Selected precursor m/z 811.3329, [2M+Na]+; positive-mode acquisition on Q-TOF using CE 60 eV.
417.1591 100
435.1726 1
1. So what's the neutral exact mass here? 394.1704
2. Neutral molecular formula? C20H24F2N2O4
3. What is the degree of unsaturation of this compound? 9
